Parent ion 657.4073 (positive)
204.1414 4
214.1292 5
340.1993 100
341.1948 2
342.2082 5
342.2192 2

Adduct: [2M+Na]+
Formula: C18H27N3O2
Fragments: 340.1993 C18H27N3NaO2+
Smiles: NCC1(c2ccccc2)CCN(C(=O)NC2CCCOC2)CC1
Name: 4-(aminomethyl)-N-[(3R)-oxan-3-yl]-4-phenylpiperidine-1-carboxamide
Instrument: Bruker timsTOF Pro 2
Collision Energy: 60 eV
Ccs: 261.8
